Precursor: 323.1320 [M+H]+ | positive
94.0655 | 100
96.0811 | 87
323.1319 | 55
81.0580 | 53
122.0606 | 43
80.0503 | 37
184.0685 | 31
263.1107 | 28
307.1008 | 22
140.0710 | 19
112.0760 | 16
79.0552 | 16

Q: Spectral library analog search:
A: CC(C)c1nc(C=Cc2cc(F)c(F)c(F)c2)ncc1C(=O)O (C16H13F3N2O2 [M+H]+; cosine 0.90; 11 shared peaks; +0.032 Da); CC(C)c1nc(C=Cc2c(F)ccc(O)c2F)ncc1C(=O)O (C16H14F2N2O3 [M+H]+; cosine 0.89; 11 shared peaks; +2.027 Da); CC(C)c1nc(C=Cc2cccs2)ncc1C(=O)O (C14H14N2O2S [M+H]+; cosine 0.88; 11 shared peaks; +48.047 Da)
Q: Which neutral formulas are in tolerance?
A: C10H19F5N4S (-1.0 ppm), C15H16F2N4O2 (+1.8 ppm), C17H22O4S (+2.6 ppm); 50 CHNOPSFCl formulas within 10 ppm
Q: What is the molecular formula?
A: C15H16F2N4O2
Q: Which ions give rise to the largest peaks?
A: 307.1008 C14H13F2N4O2+; 263.1107 C13H13F2N4+
Q: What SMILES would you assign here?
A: CC(C)c1nc(C=Cc2cnn(CC(F)F)c2)ncc1C(=O)O
Q: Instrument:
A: Bruker timsTOF Pro 2
Q: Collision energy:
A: 40 eV
Q: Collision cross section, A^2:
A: 182.8
